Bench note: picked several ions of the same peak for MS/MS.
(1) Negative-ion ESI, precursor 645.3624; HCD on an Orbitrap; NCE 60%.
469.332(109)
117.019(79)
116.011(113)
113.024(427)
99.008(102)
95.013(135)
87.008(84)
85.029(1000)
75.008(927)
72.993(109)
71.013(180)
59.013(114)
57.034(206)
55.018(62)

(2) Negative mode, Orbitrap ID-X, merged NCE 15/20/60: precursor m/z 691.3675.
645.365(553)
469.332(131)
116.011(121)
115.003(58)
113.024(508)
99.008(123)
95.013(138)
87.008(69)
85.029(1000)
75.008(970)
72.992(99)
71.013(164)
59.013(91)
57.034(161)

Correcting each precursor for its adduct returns 646.3697 from 645.3624 as [M-H]-; 646.3693 from 691.3675 as [M+HCOO]-.
formula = C36H54O10
fragments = from the [M+HCOO]- precursor, 113.024 C5H5O3-; 85.029 C4H5O2-; 75.008 C2H3O3-; 71.013 C3H3O2-; 57.034 C3H5O-
class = Lipids and lipid-like molecules / Prenol lipids
name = Monoglucuronylglycyrrhetinic acid
smiles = CC1(C(=O)O)CCC2(C)CCC3(C)C(=CC(=O)C4C5(C)CCC(OC6OC(C(=O)O)C(O)C(O)C6O)C(C)(C)C5CCC43C)C2C1
